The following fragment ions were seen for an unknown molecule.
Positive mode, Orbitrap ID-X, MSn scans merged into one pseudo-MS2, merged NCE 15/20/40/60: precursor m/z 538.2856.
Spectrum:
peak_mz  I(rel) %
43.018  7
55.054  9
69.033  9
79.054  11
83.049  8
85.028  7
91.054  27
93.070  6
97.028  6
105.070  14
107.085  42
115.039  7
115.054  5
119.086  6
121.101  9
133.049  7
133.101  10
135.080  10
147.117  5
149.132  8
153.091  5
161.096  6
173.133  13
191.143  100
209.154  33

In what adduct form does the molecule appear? [M+NH4]+. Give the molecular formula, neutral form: C24H40O12. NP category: Terpenoids / Apocarotenoids / Megastigmanes. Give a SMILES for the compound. CC(C=CC1(O)C(C)CC(=O)CC1(C)C)OC1OC(COC2OCC(O)C(O)C2O)C(O)C(O)C1O.
